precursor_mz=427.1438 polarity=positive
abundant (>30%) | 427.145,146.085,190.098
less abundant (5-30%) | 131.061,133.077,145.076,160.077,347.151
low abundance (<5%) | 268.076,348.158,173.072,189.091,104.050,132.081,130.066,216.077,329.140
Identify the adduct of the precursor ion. [M+H]+. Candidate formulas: C19H16F2N8O2 (+0.2 ppm), C21H22N4O4S (+0.8 ppm), C14H22F3N6O4P (-6.3 ppm), C21H23ClN6S (-6.6 ppm), C10H19F5N8O5 (-7.8 ppm); 226 CHNOPSFCl formulas within 10 ppm. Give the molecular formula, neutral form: C21H22N4O4S. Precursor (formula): C21H23N4O4S+. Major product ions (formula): 348.158 C20H20N4O2+, 347.151 C20H19N4O2+, 190.098 C10H12N3O+, 160.077 C10H10NO+, 146.085 C9H10N2+, 145.076 C9H9N2+, 133.077 C8H9N2+, 131.061 C8H7N2+. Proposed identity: 2-[2-(methanesulfonylmethyl)-1H-1,3-benzodiazol-1-yl]-N-(5-oxo-1-phenylpyrrolidin-3-yl)acetamide. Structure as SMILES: CS(=O)(=O)Cc1nc2ccccc2n1CC(=O)NC1CC(=O)N(c2ccccc2)C1. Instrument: Bruker timsTOF Pro 2. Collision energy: stepped 20/40/60 eV. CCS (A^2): 195.9.
